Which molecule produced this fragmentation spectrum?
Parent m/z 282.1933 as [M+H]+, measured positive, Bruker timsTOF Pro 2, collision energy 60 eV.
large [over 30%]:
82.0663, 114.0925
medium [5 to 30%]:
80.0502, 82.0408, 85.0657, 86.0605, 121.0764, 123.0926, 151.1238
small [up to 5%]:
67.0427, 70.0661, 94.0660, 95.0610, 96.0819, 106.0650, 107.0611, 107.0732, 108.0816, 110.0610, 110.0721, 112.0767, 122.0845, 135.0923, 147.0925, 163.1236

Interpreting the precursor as [M+H]+ gives M = 282.1933 - 1.0073, i.e. 281.1860 Da.
Got 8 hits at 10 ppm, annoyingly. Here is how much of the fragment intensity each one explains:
C10H24FN5O3 -1.0 ppm, 45%
C11H28N3O3P -2.9 ppm, 45%
C13H23N5O2 +3.0 ppm, 73%
C10H27N5O2S -9.0 ppm, 43%
Taking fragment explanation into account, C13H23N5O2 ranks highest (+3.0 ppm; RDBE 5).
The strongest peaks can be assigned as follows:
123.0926 C7H11N2+, loss of C6H13N3O2
121.0764 C7H9N2+, loss of C6H15N3O2
114.0925 C6H12NO+, loss of C7H12N4O
110.0721 C5H8N3+, loss of C8H16N2O2
86.0605 C4H8NO+, loss of C9H16N4O
85.0657 C5H9O+, loss of C8H15N5O
82.0663 C5H8N+, loss of C8H16N4O2
82.0408 C3H4N3+, loss of C10H20N2O2
80.0502 C5H6N+, loss of C8H18N4O2
Identified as 1-[(1-ethyl-1H-1,2,3-triazol-5-yl)methyl]-2-(methoxymethyl)-N-methylpyrrolidine-2-carboxamide (C13H23N5O2); SMILES: CCn1nncc1CN1CCCC1(COC)C(=O)NC
